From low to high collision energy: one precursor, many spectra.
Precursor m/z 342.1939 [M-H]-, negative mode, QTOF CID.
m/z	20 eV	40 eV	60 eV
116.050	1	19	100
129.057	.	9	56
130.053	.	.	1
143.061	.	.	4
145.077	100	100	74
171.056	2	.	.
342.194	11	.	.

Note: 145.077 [C9H9N2-] is the top peak at low CE, replaced by 116.050 [C8H6N-] once the energy is high.
What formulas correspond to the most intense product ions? 145.077 C9H9N2-, 129.057 C9H7N-, 116.050 C8H6N-. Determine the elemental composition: C18H25N5O2. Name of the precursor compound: 2-[4-({[(1H-indol-2-yl)methyl]carbamoyl}amino)piperidin-1-yl]-N-methylacetamide. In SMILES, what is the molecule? CNC(=O)CN1CCC(NC(=O)NCc2cc3ccccc3[nH]2)CC1.
